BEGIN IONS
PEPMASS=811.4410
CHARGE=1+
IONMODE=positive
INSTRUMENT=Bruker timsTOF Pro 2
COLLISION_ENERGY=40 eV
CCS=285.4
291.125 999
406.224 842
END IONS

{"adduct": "[2M+H]+", "formula": "C23H27N5O2", "smiles": "Cc1cc(CNc2ccc(C(=O)N3CC(C)OC(C)C3)cc2)ccc1-n1cncn1"}
